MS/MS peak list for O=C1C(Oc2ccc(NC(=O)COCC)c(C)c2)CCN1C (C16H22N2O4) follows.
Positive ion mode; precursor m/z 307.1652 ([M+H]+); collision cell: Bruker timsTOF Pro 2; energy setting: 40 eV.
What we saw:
m/z 98.060 / 100 | 99.068 / 62 | 122.061 / 77 | 134.060 / 15 | 135.068 / 17 | 136.076 / 24 | 150.055 / 9 | 165.079 / 13
